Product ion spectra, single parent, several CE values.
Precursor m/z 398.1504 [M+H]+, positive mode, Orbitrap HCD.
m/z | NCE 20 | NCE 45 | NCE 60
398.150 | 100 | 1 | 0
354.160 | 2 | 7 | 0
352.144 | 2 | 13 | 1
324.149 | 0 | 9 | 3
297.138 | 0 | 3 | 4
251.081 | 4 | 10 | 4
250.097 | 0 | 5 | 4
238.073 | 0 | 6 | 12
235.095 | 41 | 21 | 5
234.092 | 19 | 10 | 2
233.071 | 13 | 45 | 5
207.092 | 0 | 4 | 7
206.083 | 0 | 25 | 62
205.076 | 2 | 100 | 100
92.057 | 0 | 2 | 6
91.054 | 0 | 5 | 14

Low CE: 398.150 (C24H20N3O3+) most intense. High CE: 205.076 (C14H9N2+) most intense.
{"fragments": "352.144 C23H18N3O+, 233.071 C15H9N2O+, 206.083 C14H10N2+, 205.076 C14H9N2+, 91.054 C7H7+", "formula": "C24H19N3O3", "smiles": "O=C(NC(Cc1ccccc1)C(=O)O)c1cc(-c2ccccn2)nc2ccccc12"}
